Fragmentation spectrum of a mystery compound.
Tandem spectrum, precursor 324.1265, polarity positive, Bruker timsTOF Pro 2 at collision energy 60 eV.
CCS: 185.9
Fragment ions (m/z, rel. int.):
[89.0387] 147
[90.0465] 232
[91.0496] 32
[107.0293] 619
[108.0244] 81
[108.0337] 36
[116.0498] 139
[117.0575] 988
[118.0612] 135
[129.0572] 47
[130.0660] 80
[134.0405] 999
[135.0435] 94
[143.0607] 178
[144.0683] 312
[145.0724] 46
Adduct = [M+H]+
Neutral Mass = 323.1182
Fragments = 143.0607 C9H7N2+, 134.0405 C8H5FN+, 116.0498 C8H6N+, 107.0293 C7H4F+, 89.0387 C7H5+
Formula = C17H14FN5O
Rdbe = 13
Groups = alcohol; aniline nitrogen; nitrile; benzene ring; aryl fluoride
Smiles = N#Cc1ccc(F)c(CNc2ccc(-n3cc(CO)nn3)cc2)c1
